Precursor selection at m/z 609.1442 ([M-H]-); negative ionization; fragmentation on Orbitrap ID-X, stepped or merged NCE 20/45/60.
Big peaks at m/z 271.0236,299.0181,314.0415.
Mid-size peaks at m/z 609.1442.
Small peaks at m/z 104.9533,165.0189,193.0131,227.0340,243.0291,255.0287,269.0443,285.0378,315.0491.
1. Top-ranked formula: C27H30O16
2. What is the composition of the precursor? C27H29O16-
3. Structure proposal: COc1cc(O)c2c(=O)c(OC3OC(CO)C(O)C(O)C3OC3OCC(O)C(O)C3O)c(-c3ccc(O)c(O)c3)oc2c1
